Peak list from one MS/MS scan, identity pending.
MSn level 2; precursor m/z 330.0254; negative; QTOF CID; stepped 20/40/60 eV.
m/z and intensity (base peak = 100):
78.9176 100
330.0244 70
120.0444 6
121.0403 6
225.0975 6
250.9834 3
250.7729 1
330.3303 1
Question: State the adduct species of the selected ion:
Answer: [M-H]-
Question: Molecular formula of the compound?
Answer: C15H14BrN3O
Question: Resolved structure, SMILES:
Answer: n1ccc(C(=O)NC(c2cncc(Br)c2)C2CC2)cc1
